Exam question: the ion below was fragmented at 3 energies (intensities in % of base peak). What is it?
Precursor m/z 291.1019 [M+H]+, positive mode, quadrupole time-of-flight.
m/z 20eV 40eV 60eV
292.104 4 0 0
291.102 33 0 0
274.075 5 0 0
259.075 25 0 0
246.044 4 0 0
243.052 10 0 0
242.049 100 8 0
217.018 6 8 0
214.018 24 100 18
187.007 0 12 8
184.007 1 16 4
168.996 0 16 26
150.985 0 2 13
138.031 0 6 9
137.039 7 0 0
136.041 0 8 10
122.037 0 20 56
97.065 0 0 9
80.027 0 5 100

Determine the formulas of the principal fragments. 259.075 C10H15N2O4S+; 242.049 C10H12NO4S+; 214.018 C8H8NO4S+; 187.007 C7H7O4S+; 184.007 C7H6NO3S+; 168.996 C7H5O3S+; 150.985 C7H3O2S+; 122.037 C7H6O2+
From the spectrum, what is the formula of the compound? C11H18N2O5S
Connectivity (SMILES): O(C)C(=O)c1c(C)oc(C)c1S(=O)(=O)NCCCN
